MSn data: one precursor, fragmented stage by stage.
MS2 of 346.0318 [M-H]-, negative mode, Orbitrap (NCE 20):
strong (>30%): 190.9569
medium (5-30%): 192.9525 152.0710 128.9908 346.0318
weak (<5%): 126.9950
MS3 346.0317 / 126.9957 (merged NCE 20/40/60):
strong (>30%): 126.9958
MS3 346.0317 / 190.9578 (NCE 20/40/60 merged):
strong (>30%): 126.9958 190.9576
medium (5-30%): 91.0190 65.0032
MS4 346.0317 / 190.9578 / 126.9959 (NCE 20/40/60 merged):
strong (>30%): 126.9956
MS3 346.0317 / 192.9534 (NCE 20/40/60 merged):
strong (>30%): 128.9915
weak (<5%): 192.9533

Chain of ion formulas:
C14H14ClFNO4S-, minus C8H11NO2 gives C6H3ClFO2S-
1. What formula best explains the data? C14H15ClFNO4S
2. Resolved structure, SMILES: O=C(O)C1C2CCCC2CN1S(=O)(=O)c1cccc(Cl)c1F
